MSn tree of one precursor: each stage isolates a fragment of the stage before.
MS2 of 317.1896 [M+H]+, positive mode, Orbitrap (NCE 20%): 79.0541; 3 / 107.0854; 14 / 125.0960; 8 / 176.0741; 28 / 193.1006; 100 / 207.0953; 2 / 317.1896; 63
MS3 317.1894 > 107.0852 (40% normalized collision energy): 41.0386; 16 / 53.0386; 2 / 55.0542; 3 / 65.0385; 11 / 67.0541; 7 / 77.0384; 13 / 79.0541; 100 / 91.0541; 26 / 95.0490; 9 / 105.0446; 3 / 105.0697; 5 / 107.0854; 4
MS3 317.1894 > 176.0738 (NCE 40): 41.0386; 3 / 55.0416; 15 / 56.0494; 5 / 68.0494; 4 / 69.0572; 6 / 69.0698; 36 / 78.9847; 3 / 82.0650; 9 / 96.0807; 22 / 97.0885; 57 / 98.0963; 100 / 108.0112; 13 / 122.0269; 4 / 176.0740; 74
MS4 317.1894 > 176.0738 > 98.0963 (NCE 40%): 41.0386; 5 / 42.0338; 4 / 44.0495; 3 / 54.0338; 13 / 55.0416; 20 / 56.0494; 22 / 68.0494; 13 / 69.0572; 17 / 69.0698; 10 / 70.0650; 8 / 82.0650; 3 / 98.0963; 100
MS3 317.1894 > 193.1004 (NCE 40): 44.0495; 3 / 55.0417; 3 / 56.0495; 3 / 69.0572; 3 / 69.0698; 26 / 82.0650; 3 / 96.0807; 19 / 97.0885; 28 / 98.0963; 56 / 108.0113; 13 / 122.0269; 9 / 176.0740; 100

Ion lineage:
C15H29N2O3S+ -(C7H18N2O3S)-> C8H11+
C15H29N2O3S+ -(C8H15NO)-> C7H14NO2S+ -(CH2O2S)-> C6H12N+
C15H29N2O3S+ -(C8H12O)-> C7H17N2O2S+
State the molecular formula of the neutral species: C15H28N2O3S. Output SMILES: C1CN(S(C)(=O)=O)CCC1CNC(=O)CCC1CCCC1.
